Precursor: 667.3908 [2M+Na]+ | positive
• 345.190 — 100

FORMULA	C16H26N4O3
RDBE	6
INSTRUMENT	Bruker timsTOF Pro 2
COLLISION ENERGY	20 eV
CCS	259.8
